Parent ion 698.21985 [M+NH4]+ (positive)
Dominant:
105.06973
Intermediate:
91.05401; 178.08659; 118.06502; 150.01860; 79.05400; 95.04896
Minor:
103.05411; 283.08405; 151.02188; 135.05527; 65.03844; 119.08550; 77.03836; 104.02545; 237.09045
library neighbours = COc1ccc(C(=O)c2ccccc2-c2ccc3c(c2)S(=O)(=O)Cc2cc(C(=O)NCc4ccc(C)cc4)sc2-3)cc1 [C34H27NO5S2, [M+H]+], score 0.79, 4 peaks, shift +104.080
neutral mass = 680.1862
formula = C34H36N2O9S2
smiles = COC(=O)CN(c1ccc(CN(c2ccc(OCc3ccc(C)cc3)c(C(=O)OC)c2)S(=O)(=O)Cc2ccccc2)cc1)S(C)(=O)=O
name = PTP1B-IN-2
instrument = Orbitrap ID-X
collision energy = 60% (normalized)
